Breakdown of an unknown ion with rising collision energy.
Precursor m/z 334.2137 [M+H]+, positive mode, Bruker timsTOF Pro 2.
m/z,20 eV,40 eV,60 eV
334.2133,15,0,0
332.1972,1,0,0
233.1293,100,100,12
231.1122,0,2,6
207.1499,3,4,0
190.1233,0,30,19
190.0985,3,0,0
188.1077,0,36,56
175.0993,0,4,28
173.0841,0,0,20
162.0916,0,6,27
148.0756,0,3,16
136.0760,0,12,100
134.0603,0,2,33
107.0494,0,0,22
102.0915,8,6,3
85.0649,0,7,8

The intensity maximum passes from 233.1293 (C13H17N2O2+) at low energy to 136.0760 (C8H10NO+) at high energy.
Formula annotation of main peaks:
233.1293 C13H17N2O2+, 190.1233 C12H16NO+, 188.1077 C12H14NO+, 175.0993 C11H13NO+, 173.0841 C11H11NO+, 162.0916 C10H12NO+, 148.0756 C9H10NO+, 136.0760 C8H10NO+
Chemical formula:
C18H27N3O3
Output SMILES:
COc1cccc(N2CCC(CNC(=O)NCC3CCCO3)C2)c1
